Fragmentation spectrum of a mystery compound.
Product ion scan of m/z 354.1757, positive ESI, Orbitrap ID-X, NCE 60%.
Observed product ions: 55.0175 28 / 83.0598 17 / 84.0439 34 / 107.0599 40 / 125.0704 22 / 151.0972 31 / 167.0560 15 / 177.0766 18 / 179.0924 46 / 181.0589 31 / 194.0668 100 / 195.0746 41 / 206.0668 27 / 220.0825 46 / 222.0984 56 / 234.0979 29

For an [M+H]+ ion, the uncharged species has mass 354.1757 - 1.0073 = 353.1684 Da.
Got 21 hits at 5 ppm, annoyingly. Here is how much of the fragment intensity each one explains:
C15H26ClF2N3O2 +0.7 ppm, 74%
C14H26F2N3O3P +1.2 ppm, 73%
C15H31NO4S2 -2.9 ppm, 71%
C15H23N5O5 -4.2 ppm, 100%
Fragment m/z 179.0924 (C8H11N4O+) is derivable from C15H23N5O5 only; C15H26ClF2N3O2 lacks the atoms for it.
Highest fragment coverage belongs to C15H23N5O5, which deviates by -4.2 ppm and has RDBE 7.
Given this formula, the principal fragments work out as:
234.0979 C10H12N5O2+, loss of C5H12O3
222.0984 C9H12N5O2+, loss of C6H12O3
220.0825 C9H10N5O2+, loss of C6H14O3
195.0746 C7H9N5O2+, loss of C8H15O3
194.0668 C7H8N5O2+, loss of C8H16O3
181.0589 C6H7N5O2+, loss of C9H17O3
179.0924 C8H11N4O+, loss of C7H13NO4
Final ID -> C=CCOCC(O)Cn1c(NCC(C)O)nc2c1c(=O)[nH]c(=O)n2C | C15H23N5O5
